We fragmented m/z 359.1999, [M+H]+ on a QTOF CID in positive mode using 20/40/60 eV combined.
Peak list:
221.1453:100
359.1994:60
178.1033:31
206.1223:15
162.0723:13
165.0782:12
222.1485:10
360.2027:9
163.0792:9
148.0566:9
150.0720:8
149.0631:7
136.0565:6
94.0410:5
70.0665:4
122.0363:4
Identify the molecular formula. C18H23FN6O
SMILES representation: CC(NC(=O)c1nccnc1N)c1cc(F)ccc1N1CCN(C)CC1
Library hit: 3-amino-N-{1-[5-fluoro-2-(4-methylpiperazin-1-yl)phenyl]ethyl}pyrazine-2-carboxamide
